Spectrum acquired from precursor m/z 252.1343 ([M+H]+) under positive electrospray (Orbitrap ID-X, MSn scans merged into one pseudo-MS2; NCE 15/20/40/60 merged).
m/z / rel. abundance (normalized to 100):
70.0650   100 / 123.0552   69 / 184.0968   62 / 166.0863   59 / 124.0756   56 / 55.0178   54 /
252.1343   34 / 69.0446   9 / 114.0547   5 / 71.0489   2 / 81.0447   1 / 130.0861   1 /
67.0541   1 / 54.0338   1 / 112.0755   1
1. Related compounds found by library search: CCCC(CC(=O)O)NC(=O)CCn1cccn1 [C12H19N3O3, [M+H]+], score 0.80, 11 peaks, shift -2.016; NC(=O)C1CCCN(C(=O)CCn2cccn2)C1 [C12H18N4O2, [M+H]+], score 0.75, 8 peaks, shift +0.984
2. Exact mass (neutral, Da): 251.1270
3. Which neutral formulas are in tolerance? C12H17N3O3 (+0.1 ppm), C10H19F2N3S (+1.0 ppm), C7H18ClN7O (+3.5 ppm); 4 CHNOPSFCl formulas within 5 ppm
4. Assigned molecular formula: C12H17N3O3
5. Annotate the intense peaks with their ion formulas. 184.0968 C9H14NO3+, 123.0552 C6H7N2O+, 70.0650 C4H8N+
6. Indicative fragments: 70.0650 = pyrrolinium (proline/pyrrolidine immonium)
7. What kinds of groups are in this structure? carboxylic acid; amide; pyrrolidine; pyrazole
8. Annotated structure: O=C(O)CC1CCCN1C(=O)CCn1cccn1
